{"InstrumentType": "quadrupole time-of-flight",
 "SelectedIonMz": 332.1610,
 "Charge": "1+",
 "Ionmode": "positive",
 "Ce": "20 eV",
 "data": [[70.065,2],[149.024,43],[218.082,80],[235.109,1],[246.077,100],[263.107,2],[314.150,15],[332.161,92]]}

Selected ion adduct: [M+H]+
Candidate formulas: C17H21N3O4 (+1.6 ppm), C15H26FN3S2 (-4.5 ppm), C11H23F2N3O6 (-5.3 ppm), C17H22ClN5 (-8.0 ppm); 43 CHNOPSFCl formulas within 10 ppm
Top-ranked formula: C17H21N3O4
Interpreted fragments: 246.077 C13H12NO4+; 218.082 C12H12NO3+; 149.024 C8H5O3+
Output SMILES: O=C(NC1CCNC1)C1CCCN1C(=O)c1ccc2c(c1)OCO2
